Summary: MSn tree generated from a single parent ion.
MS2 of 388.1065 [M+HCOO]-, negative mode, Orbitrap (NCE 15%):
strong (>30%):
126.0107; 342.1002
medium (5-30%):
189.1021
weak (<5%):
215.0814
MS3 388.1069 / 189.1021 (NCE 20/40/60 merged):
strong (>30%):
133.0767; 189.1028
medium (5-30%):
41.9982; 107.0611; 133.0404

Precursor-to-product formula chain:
C19H19ClN3O4-, minus C8H6ClNO3 gives C11H13N2O-
{"formula": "C18H18ClN3O2", "smiles": "O=C(Nc1cccc(N2CCCCC2=O)c1)Nc1ccccc1Cl"}
